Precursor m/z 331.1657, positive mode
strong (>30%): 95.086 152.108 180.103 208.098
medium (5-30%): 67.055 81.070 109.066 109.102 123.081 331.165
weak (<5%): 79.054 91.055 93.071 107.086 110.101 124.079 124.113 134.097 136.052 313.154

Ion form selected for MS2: [M+H]+
Formula: C18H22N2O4
double_bond_equivalents: 9
Predicted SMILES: C1CCCC2(C1)CC(=O)N(CC(=O)Nc1cccc(OC)c1)C2=O
Which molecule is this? 2-{1,3-dioxo-2-azaspiro[4.5]decan-2-yl}-N-(3-methoxyphenyl)acetamide
Which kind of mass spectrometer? Bruker timsTOF Pro 2
Energy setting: stepped 20/40/60 eV
CCS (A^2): 184.9
